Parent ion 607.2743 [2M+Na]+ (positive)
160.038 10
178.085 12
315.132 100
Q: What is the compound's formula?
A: C15H20N2O4
Q: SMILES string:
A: Cc1cccc(C(=O)N(CCC(=O)O)CC2CCCO2)n1
Q: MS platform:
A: Bruker timsTOF Pro 2
Q: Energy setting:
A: 40 eV
Q: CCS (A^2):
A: 232.4
